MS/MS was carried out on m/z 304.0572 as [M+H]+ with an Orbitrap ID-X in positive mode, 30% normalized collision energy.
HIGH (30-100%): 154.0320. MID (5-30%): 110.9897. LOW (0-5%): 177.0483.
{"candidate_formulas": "C14H13N3OS2 (-0.3 ppm), C14H5N7O2 (-1.8 ppm), C9H5F4N7O (+2.5 ppm), C16H8F3NO2 (-2.6 ppm), C7H10F4N5O2P (-3.0 ppm); 27 CHNOPSFCl formulas within 5 ppm", "formula": "C14H13N3OS2", "smiles": "O=C(NCCn1ccc(-c2cccs2)n1)c1cccs1"}
